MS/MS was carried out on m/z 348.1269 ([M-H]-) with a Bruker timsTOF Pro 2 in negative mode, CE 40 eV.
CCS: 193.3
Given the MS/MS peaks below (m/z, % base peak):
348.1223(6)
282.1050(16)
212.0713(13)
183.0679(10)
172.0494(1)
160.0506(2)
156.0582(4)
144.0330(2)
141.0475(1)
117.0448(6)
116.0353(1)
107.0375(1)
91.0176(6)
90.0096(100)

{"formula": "C19H16FN5O", "groups": "amide, aniline nitrogen, nitrile, benzene ring, pyrazole, aryl fluoride", "name": "4-(5-amino-4-cyano-1H-pyrazol-1-yl)-N-[2-(4-fluorophenyl)ethyl]benzamide", "smiles": "N#Cc1cnn(-c2ccc(C(=O)NCCc3ccc(F)cc3)cc2)c1N"}
